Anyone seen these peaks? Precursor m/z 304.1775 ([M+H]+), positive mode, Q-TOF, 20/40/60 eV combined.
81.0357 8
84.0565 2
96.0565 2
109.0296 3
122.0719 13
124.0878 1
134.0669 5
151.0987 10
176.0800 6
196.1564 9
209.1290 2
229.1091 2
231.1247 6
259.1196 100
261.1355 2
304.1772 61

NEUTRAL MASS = 303.1695
FORMULA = C15H21N5O2
FRAGMENTS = 259.1196 C13H15N4O2+; 231.1247 C12H15N4O+; 196.1564 C9H18N5+; 151.0987 C7H11N4+; 122.0719 C6H8N3+
NEUTRAL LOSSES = C2H7N (dimethylamine or ethylamine) to 259.1196
GROUPS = amide, tertiary amine, furan
SMILES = Cc1nnc2n1CC(CN(C)C)N(C(=O)Cc1ccoc1)C2
